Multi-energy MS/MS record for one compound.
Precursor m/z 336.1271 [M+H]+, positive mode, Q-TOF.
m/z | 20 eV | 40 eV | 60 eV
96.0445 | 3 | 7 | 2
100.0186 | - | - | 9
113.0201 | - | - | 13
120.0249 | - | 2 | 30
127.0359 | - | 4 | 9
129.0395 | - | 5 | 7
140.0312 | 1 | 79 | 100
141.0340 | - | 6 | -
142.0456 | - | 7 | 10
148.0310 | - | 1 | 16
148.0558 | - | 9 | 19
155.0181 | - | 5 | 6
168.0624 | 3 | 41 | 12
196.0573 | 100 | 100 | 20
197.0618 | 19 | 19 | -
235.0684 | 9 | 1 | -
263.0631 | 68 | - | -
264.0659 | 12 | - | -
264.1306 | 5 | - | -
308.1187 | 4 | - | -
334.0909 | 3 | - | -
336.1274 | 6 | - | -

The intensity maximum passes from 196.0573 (C10H8F2NO+) at low energy to 140.0312 (C7H4F2N+) at high energy.
- What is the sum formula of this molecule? C15H15F2N5O2
- Best-matching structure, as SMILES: CN(C)C(=O)c1cn(C2CCN(c3c(F)cccc3F)C2=O)nn1
